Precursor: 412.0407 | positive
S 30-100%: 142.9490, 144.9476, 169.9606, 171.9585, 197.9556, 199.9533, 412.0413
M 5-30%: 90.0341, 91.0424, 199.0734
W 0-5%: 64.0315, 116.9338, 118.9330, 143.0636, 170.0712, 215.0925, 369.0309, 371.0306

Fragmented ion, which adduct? [M+H]+
Calc. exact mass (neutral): 411.0331
Determine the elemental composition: C18H14BrN5O2
Which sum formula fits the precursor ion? C18H15BrN5O2+
SMILES: c1[nH]c(=O)n(-c2cccc(-c3noc(-c4cncc(Br)c4C)n3)c2)c1C
Instrument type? Bruker timsTOF Pro 2
Collision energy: stepped 20/40/60 eV
Collision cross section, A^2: 198.4
